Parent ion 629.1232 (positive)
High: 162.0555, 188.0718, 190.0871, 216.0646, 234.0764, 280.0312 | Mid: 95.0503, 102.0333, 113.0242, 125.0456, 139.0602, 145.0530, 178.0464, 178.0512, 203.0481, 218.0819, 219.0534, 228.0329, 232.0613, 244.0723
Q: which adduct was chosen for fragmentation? [2M+H]+. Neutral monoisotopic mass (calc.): 314.0573. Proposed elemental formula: C12H14N2O6S. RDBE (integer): 7. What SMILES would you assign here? COc1ccc(S(N)(=O)=O)cc1NC(=O)C1CC1C(=O)O. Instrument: Bruker timsTOF Pro 2. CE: 60 eV. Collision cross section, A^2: 232.9.
